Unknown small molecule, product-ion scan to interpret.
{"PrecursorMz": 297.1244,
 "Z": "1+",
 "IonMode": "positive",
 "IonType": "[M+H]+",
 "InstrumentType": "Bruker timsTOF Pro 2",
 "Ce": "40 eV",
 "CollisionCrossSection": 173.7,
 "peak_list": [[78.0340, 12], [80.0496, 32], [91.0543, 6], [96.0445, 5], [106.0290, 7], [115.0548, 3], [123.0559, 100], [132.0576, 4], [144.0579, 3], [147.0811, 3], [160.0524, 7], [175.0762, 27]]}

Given [M+H]+, one obtains M = 297.1244 - 1.0073 = 296.1171 Da.
Only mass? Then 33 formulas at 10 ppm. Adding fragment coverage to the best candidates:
C14H17FN2O4 -0.4 ppm, 100%
C17H16N2O3 +3.5 ppm, 100%
C11H17N6O2P +7.0 ppm, 100%
Tied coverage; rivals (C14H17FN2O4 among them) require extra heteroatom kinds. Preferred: C17H16N2O3, +3.5 ppm, RDBE 11.
What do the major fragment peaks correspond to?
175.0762 C11H11O2+, loss of C6H6N2O
160.0524 C10H8O2+, loss of C7H9N2O
123.0559 C6H7N2O+, loss of C11H10O2
80.0496 C5H6N+, loss of C12H11NO3
78.0340 C5H4N+, loss of C12H13NO3
Proposed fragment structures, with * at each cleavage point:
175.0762 *C(C)c1cc2cccc(OC)c2o1
123.0559 *NC(=O)c1cccnc1
80.0496 *c1cccnc1
78.0340 *c1cccnc1
Everything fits COc1cccc2cc(C(C)NC(=O)c3cccnc3)oc12, a C17H16N2O3 molecule.
